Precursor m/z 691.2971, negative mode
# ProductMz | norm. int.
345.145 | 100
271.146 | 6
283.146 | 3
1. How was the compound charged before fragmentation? [2M-H]-
2. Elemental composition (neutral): C18H22N2O5
3. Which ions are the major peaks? 345.145 C18H21N2O5-; 283.146 C17H19N2O2-; 271.146 C16H19N2O2-
4. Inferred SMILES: O=C(c1ccc2c(c1)COC2)N1CCN(C2(C(=O)O)CCOC2)CC1
5. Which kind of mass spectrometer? Bruker timsTOF Pro 2
6. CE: 40 eV
7. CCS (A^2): 259.9
